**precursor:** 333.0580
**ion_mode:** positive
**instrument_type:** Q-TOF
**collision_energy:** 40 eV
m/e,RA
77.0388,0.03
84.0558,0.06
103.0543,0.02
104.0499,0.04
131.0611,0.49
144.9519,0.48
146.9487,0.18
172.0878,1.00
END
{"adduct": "[M+H]+", "precursor_ion": "C15H14ClN4OS+", "fragments": "172.0878 C10H10N3+, 144.9519 C5H2ClOS+, 104.0499 C7H6N+, 84.0558 C3H6N3+", "formula": "C15H13ClN4OS", "rdbe": "11", "smiles": "Cc1nc(C(NC(=O)c2ccc(Cl)s2)c2ccccc2)n[nH]1"}
